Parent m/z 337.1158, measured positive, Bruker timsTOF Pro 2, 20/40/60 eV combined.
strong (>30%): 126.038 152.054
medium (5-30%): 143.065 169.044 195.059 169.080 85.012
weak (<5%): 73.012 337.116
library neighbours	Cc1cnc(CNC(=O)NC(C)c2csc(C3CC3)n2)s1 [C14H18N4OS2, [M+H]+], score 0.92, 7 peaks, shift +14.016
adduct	[M+H]+
formula	C15H20N4OS2
fragments	152.054 C8H10NS+; 143.065 C6H11N2S+; 126.038 C6H8NS+
smiles	Cc1cnc(C(C)NC(=O)NC(C)c2csc(C3CC3)n2)s1
